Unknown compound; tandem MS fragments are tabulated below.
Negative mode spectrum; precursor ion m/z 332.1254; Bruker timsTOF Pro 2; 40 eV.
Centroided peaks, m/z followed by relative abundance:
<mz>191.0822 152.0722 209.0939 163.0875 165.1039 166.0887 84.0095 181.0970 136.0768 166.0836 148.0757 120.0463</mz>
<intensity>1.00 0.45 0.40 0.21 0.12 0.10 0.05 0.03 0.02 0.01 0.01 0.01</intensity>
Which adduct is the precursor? [M-H]-. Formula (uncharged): C16H19N3O5. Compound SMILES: O=C(CN1C(=O)C2CCCCC2C1=O)NC(=O)NCc1ccco1.
